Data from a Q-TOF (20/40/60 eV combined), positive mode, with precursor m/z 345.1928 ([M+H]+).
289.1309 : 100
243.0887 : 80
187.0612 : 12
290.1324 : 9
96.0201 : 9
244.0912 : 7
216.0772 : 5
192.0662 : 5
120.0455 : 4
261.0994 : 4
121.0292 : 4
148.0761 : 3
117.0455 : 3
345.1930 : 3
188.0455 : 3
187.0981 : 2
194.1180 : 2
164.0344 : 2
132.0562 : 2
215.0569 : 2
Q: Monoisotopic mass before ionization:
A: 344.1848
Q: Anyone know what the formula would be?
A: C18H24N4O3
Q: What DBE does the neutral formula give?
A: 9
Q: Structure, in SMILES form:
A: CCOC(=O)c1cccc(N(CC)C(=O)c2ncn(C(C)(C)C)n2)c1
